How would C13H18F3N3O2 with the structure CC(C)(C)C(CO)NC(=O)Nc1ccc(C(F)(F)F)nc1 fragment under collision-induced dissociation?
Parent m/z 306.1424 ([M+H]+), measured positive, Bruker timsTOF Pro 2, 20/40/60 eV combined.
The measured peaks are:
    143.0424 | 100%
    189.0277 | 78% = C7H4F3N2O+
    169.0218 | 49%
    306.1425 | 35% = C13H19F3N3O2+
    163.0485 | 34% = C6H6F3N2+
    118.1234 | 23% = C6H16NO+
    93.0454 | 12%
    119.0249 | 9%
